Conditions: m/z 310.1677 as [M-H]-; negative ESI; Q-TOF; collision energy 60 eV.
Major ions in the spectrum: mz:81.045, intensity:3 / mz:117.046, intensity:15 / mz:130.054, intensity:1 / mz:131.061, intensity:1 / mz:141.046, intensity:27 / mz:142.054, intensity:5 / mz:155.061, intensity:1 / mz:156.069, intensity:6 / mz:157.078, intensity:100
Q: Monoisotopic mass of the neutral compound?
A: 311.1746
Q: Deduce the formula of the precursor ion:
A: C17H20N5O-
Q: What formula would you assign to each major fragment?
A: 157.078 C10H9N2-, 156.069 C10H8N2-, 142.054 C9H6N2-, 141.046 C9H5N2-, 117.046 C7H5N2-
Q: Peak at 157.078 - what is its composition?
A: C10H9N2-
Q: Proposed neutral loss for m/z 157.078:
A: C7H11N3O
Q: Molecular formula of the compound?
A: C17H21N5O
Q: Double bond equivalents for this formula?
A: 10
Q: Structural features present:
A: amide; benzene ring; imidazole; pyrazole
Q: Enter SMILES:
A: CCn1nc(C)cc1C(=O)NC(C)(C)c1nc2ccccc2[nH]1
